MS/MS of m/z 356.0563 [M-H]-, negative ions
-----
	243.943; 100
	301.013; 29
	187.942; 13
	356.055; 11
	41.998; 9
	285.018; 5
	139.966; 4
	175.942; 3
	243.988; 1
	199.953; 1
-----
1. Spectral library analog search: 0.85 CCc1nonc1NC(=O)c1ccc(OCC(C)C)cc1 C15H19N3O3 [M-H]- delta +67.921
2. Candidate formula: C15H17Cl2N3O3
3. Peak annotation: 41.998 CNO-
4. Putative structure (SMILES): CCCCOc1c(Cl)cc(C(=O)Nc2nonc2CC)cc1Cl
5. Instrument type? Orbitrap ID-X
6. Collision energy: NCE 20
